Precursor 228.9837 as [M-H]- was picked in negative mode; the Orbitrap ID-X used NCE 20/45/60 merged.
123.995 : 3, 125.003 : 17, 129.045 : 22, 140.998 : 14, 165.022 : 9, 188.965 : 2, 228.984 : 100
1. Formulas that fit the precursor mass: C6H9ClFO4P (-0.5 ppm), C5H5ClF2N2O4 (+1.7 ppm), C8H7ClN2O2S (-3.0 ppm); 11 CHNOPSFCl formulas within 5 ppm
2. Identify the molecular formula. C8H7ClN2O2S
3. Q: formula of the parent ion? C8H6ClN2O2S-
4. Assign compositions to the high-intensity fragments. 165.022 C8H6ClN2-; 129.045 C8H5N2-; 125.003 C6H4ClN-
5. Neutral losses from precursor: O2S (sulfur dioxide) to 165.022
6. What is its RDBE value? 6
7. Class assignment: Thiadiazines / Benzothiadiazines
8. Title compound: diazoxide
9. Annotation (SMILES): CC1=NS(=O)(=O)c2cc(Cl)ccc2N1
